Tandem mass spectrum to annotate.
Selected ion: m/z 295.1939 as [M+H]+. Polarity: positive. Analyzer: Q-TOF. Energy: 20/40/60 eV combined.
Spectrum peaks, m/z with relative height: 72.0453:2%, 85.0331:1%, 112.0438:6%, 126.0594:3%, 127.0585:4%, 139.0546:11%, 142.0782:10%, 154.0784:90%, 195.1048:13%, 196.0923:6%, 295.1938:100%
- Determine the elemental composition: C15H23FN4O
- Give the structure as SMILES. CCc1ncnc(NCCC(=O)NC2CCCCC2)c1F
